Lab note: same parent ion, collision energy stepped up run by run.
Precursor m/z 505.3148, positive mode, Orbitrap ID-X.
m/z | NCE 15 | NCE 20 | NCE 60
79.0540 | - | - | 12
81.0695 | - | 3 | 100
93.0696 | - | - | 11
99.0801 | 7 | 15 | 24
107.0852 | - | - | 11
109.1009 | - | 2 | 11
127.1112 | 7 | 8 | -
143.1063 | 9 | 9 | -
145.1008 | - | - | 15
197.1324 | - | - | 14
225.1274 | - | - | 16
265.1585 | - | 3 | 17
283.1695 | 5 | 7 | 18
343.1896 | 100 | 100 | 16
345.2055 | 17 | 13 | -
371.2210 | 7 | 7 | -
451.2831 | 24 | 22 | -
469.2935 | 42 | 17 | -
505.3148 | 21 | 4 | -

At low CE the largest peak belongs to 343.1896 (C21H27O4+); by high CE, 81.0695 (C6H9+) is largest.
Q: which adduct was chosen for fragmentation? [M+H-H2O]+. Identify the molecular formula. C29H46O8. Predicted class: Lipids and lipid-like molecules / Steroids and steroid derivatives. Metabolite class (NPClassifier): Terpenoids / Steroids. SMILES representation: CC(=O)OC1CC2(C)C(CC1O)C(=O)C=C1C2CCC2(C)C(C(C)(O)C(O)CCC(C)(C)O)CCC12O. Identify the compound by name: 2-O-Acetyl-20-hydroxyecdysone.
